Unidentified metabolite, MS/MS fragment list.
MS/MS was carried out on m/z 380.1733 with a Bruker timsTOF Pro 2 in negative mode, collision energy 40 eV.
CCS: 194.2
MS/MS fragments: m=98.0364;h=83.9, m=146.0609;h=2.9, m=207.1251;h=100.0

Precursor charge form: [M-H]-. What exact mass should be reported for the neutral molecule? 381.1801. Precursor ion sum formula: C20H22N5O3-. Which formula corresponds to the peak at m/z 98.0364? C3H4N3O-. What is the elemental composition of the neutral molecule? C20H23N5O3. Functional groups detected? urea, benzene ring, pyrrolidine, furan. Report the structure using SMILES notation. Cn1c(C2C(C3CC3)CCN2C(=O)NCc2cc3ccccc3o2)n[nH]c1=O.
